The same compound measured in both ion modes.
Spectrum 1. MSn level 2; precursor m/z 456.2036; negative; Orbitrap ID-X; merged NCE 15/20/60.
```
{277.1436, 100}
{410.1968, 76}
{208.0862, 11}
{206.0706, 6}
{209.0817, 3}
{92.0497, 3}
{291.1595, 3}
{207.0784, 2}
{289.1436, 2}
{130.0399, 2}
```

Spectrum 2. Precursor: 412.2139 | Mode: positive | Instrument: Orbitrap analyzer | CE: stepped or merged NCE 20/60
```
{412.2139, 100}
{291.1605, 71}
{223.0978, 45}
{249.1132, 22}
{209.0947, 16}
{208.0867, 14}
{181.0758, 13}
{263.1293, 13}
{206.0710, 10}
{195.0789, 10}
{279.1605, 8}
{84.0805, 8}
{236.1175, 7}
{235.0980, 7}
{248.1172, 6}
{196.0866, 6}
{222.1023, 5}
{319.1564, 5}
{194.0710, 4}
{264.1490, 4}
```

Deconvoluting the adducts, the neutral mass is 411.2054 from 456.2036 as [M+HCOO]-, 411.2066 from 412.2139 as [M+H]+.
Molecular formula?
C25H25N5O
Key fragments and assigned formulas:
from the [M+H]+ precursor, 291.1605 C18H19N4+, 249.1132 C15H13N4+, 223.0978 C13H11N4+, 209.0947 C13H11N3+, 208.0867 C13H10N3+
Can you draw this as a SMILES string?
O=C(Cn1cc(-c2ccccc2)c2ncnc(N3CCCCC3)c21)Nc1ccccc1
Structure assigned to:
N-PHENYL-2-[7-PHENYL-4-(PIPERIDIN-1-YL)-5H-PYRROLO[3,2-D]PYRIMIDIN-5-YL]ACETAMIDE
